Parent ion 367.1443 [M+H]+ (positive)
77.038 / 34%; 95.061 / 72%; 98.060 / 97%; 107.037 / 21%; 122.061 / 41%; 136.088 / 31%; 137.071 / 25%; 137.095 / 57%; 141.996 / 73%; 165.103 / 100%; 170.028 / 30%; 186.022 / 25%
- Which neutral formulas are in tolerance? C18H24Cl2N4 (-2.1 ppm), C16H22N4O4S (+2.3 ppm), C16H23ClN6S (-6.3 ppm), C16H25ClF2N2OS (+7.1 ppm); 93 CHNOPSFCl formulas within 10 ppm
- What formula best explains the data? C16H22N4O4S
- Best-matching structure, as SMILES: CCOc1ccc(S(=O)(=O)NC2CCCOC2c2cnn(C)c2)cn1
- MS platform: Bruker timsTOF Pro 2
- Which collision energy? 40 eV
- CCS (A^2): 187.9
